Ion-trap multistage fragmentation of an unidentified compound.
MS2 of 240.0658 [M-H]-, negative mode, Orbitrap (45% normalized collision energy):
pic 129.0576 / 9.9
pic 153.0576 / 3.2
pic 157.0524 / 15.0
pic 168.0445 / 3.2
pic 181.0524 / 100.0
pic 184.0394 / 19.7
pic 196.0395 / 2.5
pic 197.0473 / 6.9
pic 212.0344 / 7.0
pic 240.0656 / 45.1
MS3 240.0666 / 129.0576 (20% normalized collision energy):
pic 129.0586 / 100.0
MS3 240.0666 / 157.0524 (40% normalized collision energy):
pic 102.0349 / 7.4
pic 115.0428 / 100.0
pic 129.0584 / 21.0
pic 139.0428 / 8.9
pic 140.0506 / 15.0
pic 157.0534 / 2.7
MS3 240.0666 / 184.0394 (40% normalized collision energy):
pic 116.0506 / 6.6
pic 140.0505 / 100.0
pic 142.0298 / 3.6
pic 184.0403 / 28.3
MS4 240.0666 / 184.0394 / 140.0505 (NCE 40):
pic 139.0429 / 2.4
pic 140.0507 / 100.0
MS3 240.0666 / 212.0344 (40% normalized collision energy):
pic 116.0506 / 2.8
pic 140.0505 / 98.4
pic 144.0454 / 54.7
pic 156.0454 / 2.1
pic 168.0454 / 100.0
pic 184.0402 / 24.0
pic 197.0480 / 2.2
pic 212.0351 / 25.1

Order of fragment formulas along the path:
C14H10NO3-, minus C3H4O gives C11H6NO2-, minus CO2 gives C10H6N-
C14H10NO3-, minus C2H4 gives C12H6NO3-
Formula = C14H11NO3
Class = Organoheterocyclic compounds > Indoles and derivatives
Smiles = COC(=O)c1cc(O)c2[nH]c3ccccc3c2c1
Name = Clausine E
Main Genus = Clausena
